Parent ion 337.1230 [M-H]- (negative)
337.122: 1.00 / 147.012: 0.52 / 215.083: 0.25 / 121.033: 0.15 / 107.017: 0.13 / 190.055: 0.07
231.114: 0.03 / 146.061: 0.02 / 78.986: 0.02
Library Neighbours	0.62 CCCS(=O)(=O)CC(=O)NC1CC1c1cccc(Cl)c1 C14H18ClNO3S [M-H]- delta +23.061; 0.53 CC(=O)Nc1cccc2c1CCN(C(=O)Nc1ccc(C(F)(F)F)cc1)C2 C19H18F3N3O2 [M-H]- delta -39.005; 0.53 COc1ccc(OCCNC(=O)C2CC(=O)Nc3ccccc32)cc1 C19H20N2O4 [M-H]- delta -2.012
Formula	C16H22N2O4S
Fragments	215.083 C12H11N2O2-, 147.012 C5H7O3S-, 121.033 C4H9O2S-
Smiles	CC(C)S(=O)(=O)CC(=O)N1CCNC(=O)CC1c1ccccc1
Name	7-phenyl-1-[2-(propane-2-sulfonyl)acetyl]-1,4-diazepan-5-one
Instrument	Bruker timsTOF Pro 2
Collision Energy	20 eV
Ccs	181.5
